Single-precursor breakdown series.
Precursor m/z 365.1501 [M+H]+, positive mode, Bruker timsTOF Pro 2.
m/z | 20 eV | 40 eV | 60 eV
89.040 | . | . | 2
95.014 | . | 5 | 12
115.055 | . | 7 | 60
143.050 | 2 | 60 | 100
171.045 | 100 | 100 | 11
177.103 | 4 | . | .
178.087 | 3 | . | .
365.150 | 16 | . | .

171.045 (C11H7O2+) rules the low-energy spectrum, and 143.050 (C10H7O+) rules the high-energy one.
{"fragments": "171.045 C11H7O2+, 143.050 C10H7O+, 115.055 C9H7+, 95.014 C5H3O2+", "formula": "C21H20N2O4", "smiles": "O=C(NC1CCN(C(=O)c2ccco2)CC1)c1cc(O)c2ccccc2c1"}
